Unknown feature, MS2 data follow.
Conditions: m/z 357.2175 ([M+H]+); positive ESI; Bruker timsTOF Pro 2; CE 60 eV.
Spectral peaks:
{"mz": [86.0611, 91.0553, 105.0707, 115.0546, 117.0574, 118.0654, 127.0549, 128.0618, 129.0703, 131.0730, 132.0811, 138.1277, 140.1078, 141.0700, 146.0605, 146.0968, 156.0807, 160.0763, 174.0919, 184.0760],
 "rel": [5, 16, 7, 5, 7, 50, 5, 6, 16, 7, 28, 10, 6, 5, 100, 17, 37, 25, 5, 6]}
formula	C21H28N2O3
smiles	CC1(C)CN(C(=O)CCCc2ccc3c(c2)CC(=O)N3)C2CCCC2O1
